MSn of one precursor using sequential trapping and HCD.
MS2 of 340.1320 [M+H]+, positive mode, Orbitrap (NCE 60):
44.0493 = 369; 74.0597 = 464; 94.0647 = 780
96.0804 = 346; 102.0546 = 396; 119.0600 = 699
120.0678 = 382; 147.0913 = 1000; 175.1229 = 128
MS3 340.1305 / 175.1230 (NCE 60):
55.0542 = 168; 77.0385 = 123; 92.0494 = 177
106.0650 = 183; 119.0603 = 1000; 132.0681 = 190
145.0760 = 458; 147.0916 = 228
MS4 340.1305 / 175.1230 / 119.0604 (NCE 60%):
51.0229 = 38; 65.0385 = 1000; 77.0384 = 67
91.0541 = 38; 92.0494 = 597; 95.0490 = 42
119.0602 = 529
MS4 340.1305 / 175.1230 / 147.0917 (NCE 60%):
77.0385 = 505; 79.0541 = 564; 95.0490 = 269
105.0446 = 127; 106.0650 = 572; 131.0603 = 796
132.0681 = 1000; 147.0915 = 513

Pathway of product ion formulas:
C15H22N3O4S+, minus C4H7NO4S gives C11H15N2+, minus C4H8 gives C7H7N2+
C15H22N3O4S+, minus C4H7NO4S gives C11H15N2+, minus C2H4 gives C9H11N2+
MolecularFormula: C15H21N3O4S. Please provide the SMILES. O(C)C(=O)CN1CCC(N2c3ccccc3N(C)S2(=O)=O)CC1.
